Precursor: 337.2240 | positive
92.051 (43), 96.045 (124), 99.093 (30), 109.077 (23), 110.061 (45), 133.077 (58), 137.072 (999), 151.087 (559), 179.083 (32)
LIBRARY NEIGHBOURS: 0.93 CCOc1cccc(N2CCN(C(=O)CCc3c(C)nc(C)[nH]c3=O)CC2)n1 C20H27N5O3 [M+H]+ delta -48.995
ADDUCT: [M+H]+
NEUTRAL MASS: 336.2161
FORMULA: C17H28N4O3
FRAGMENTS: 179.083 C9H11N2O2+; 151.087 C8H11N2O+; 137.072 C7H9N2O+; 133.077 C8H9N2+; 110.061 C6H8NO+; 96.045 C5H6NO+; 92.051 C6H6N+
GROUPS: amide, methoxy, tertiary amine, pyrimidine
SMILES: COCCN1CCCN(C(=O)CCc2c(C)nc(C)[nH]c2=O)CC1
INSTRUMENT: Bruker timsTOF Pro 2
COLLISION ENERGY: 60 eV
CCS: 177.1
